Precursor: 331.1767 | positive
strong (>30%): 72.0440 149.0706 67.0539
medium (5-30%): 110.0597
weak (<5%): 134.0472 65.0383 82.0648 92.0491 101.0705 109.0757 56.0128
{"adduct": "[M+H]+", "neutral_mass": "330.1692", "candidate_formulas": "C17H22N4O3 (+0.7 ppm), C10H28ClN6O2P (-1.7 ppm), C13H26F3N2O2P (+3.1 ppm), C16H27ClN2O3 (-4.8 ppm); 21 CHNOPSFCl formulas within 5 ppm", "formula": "C17H22N4O3", "fragments": "149.0706 C8H9N2O+; 134.0472 C7H6N2O+; 110.0597 C6H8NO+; 72.0440 C3H6NO+; 67.0539 C5H7+", "rdbe": "9", "smiles": "CN(C)C(=O)N1CCC(C(=O)N(C)c2nc3ccccc3o2)CC1", "instrument": "Orbitrap ID-X", "collision_energy": "60% (normalized)"}
